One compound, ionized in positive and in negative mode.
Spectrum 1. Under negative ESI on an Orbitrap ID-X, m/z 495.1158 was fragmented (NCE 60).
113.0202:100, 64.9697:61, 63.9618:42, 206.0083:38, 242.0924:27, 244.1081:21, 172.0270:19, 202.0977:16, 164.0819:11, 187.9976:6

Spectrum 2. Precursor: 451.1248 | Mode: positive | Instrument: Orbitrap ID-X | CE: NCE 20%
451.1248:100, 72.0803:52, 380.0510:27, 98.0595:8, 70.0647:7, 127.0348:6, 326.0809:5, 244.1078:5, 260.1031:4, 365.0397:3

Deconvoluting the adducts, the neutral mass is 450.1176 from 495.1158 as [M+HCOO]-, 450.1175 from 451.1248 as [M+H]+.
Neutral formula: C20H20F2N4O4S
Which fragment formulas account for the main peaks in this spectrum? from the [M+HCOO]- precursor, 244.1081 C13H14N3O2-; 242.0924 C13H12N3O2-; 202.0977 C11H12N3O-; 64.9697 HO2S-; 63.9618 O2S-
Give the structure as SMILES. Cc1oc(-c2[nH]ncc2C(=O)N2CCCC2)cc1S(=O)(=O)NCc1cc(F)ccc1F
Which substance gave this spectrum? N-[(2,5-DIFLUOROPHENYL)METHYL]-2-METHYL-5-[4-(PYRROLIDINE-1-CARBONYL)-1H-PYRAZOL-5-YL]FURAN-3-SULFONAMIDE
